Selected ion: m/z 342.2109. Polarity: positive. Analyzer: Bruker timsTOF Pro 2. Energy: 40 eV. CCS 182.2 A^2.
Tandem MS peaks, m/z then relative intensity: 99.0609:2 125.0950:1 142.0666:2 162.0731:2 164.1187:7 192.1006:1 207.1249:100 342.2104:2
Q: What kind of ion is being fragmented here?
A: [M+H]+
Q: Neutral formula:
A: C16H25F2N5O
Q: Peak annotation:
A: 207.1249 C10H15N4O+; 164.1187 C9H14N3+
Q: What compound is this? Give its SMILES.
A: CC(C)c1nnc2n1CC(NC(=O)N1CCC(F)(F)C(C)C1)CC2
